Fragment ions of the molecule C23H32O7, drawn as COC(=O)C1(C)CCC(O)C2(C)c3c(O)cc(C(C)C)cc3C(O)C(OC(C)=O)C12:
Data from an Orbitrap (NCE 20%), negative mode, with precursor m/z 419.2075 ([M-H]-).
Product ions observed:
{"masses": [59.013, 285.148, 359.184, 419.205], "heights": [6, 7, 34, 100], "assignment": ["C2H3O2-", "C18H21O3-", "C21H27O5-", "C23H31O7-"]}
